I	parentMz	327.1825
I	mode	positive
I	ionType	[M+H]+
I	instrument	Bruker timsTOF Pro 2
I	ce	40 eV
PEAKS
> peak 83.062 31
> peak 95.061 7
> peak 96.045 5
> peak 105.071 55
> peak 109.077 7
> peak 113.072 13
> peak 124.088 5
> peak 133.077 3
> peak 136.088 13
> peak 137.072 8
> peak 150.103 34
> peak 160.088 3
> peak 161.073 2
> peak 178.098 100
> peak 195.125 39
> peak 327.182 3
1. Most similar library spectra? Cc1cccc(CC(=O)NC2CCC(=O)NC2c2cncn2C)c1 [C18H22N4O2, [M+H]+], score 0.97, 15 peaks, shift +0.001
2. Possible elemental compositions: C15H23FN4O3 (-0.6 ppm), C18H22N4O2 (+2.9 ppm), C15H26ClF3N2 (+4.8 ppm), C15H32ClO3P (-7.8 ppm), C23H22N2 (-9.4 ppm); 32 CHNOPSFCl formulas within 10 ppm
3. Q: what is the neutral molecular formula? C18H22N4O2
4. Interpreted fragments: 195.125 C9H15N4O+; 178.098 C9H12N3O+; 150.103 C8H12N3+; 137.072 C7H9N2O+; 136.088 C7H10N3+; 113.072 C5H9N2O+; 105.071 C8H9+; 83.062 C4H7N2+
5. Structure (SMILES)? Cc1ccccc1CC(=O)NC1CCC(=O)NC1c1cncn1C
